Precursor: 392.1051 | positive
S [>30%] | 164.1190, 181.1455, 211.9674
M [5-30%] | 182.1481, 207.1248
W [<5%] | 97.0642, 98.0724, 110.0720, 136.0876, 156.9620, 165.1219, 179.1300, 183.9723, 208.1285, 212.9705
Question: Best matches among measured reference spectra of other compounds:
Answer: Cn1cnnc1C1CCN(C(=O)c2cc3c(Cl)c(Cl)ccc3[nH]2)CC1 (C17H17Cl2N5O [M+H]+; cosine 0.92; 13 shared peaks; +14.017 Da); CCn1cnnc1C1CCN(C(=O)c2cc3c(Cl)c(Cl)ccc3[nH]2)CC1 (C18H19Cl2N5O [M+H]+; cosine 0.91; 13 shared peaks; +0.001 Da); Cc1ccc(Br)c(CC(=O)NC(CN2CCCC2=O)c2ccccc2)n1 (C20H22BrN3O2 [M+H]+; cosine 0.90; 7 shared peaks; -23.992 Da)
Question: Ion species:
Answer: [M+H]+
Question: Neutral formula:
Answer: C18H19Cl2N5O
Question: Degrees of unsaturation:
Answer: 11
Question: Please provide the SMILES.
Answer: Cn1cnnc1CC1CCN(C(=O)c2[nH]c3ccc(Cl)cc3c2Cl)CC1
Question: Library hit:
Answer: 3,5-dichloro-2-{4-[(4-methyl-4H-1,2,4-triazol-3-yl)methyl]piperidine-1-carbonyl}-1H-indole
Question: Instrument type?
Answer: Bruker timsTOF Pro 2
Question: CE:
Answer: 40 eV
Question: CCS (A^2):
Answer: 193.2
